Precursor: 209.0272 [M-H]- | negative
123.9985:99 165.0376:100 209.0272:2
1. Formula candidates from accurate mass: C11H3FN4 (+1.4 ppm), C7H8F2O5 (+2.4 ppm), C10H10O3S (-2.8 ppm), C8H4F2N4O (-4.0 ppm); 6 CHNOPSFCl formulas within 5 ppm
2. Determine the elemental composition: C10H10O3S
3. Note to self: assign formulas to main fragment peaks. 165.0376 C9H9OS-; 123.9985 C6H4OS-
4. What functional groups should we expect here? carboxylic acid, thioether, benzene ring
5. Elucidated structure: O=C(O)CC1CSc2ccccc2O1
6. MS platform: Orbitrap ID-X
7. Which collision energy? NCE 15%
